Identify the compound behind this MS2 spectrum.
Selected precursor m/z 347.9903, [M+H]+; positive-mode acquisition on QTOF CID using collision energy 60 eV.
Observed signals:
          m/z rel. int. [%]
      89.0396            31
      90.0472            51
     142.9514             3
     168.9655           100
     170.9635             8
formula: C12H14BrNO4S
smiles: N1(S(=O)(=O)c2cc(Br)ccc2C)CCCC1C(=O)O
